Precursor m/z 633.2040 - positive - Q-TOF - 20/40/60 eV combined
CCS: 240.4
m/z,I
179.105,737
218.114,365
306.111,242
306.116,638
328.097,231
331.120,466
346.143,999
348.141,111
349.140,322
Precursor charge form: [2M+Na]+. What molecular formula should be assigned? C16H19NO3S. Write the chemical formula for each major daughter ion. 328.097 C16H19NNaO3S+; 218.114 C11H17NNaO2+. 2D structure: CCOc1ccc(C(COC)NC(=O)c2cccs2)cc1.
